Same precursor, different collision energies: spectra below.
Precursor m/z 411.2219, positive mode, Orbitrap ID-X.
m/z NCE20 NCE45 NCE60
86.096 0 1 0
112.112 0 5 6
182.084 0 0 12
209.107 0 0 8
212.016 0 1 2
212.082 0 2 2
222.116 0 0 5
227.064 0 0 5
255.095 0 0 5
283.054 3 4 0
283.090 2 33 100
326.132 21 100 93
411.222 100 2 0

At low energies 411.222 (C23H31N4OS+) dominates the spectrum; 283.090 (C16H15N2OS+) does so at high energies.
adduct: [M+H]+
fragments: 326.132 C18H20N3OS+; 283.090 C16H15N2OS+; 182.084 C12H10N2+
formula: C23H30N4OS
smiles: O=C(NCCN1CCCCC1)c1ccc(-c2ccc(N3CCSCC3)nc2)cc1
name: N-[2-(PIPERIDIN-1-YL)ETHYL]-4-[6-(THIOMORPHOLIN-4-YL)PYRIDIN-3-YL]BENZAMIDE
